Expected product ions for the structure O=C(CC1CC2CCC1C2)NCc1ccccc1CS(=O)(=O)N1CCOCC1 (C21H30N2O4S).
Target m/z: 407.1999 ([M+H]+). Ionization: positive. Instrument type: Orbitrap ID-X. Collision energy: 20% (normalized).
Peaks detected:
intense, >30%: [120.0806 [C8H10N+] 256.1695 [C17H22NO+]]
moderate, 5-30%: [88.0755 [C4H10NO+] 271.1114]
faint, <5%: [407.1998 [C21H31N2O4S+]]
